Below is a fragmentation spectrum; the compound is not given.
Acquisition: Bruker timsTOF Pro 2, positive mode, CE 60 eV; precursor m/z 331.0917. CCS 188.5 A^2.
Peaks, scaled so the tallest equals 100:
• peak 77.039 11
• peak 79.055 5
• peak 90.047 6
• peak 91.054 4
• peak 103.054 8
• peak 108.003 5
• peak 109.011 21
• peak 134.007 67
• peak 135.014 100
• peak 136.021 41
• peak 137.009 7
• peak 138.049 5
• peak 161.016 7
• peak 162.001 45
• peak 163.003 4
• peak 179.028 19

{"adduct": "[M+H]+", "formula": "C17H15FN2O2S", "smiles": "c1c(C(=O)NC(CF)c2cccc(OC)c2)ccc2ncsc12"}
